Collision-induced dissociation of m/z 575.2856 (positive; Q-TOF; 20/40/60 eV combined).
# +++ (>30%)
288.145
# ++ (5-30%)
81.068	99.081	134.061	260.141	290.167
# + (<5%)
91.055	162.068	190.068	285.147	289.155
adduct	[2M+H]+
formula	C14H17N5O2
precursor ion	C28H35N10O4+
fragments	288.145 C14H18N5O2+, 99.081 C6H11O+, 81.068 C6H9+
rdbe	9
groups	amide; benzene ring
smiles	NC(=O)c1ccc(-c2nnn(CC3CCCCO3)n2)cc1
